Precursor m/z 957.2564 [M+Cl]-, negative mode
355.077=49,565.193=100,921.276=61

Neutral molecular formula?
C46H47ClN8O9S
Annotated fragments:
921.276 C46H46ClN8O9S-
Compound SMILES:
Cc1sc2c(c1C)C(c1ccc(Cl)cc1)=NC(CC(=O)Nc1ccc(OCCOCCOCCOCCNc3cccc4c3C(=O)N(C3CCC(=O)NC3=O)C4=O)cc1)c1nnc(C)n1-2
Instrument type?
Orbitrap ID-X
Energy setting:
NCE 20%
